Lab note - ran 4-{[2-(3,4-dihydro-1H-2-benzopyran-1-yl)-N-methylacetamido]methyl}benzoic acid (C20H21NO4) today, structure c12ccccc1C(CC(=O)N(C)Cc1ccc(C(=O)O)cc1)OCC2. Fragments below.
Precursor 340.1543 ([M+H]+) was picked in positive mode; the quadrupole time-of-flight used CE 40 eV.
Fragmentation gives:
79.055 22 C6H7+
91.054 27 C7H7+
103.055 29 C8H7+
105.070 124 C8H9+
107.050 40 C7H7O+
115.055 37 C9H7+
133.065 999 C9H9O+
135.045 190 C8H7O2+
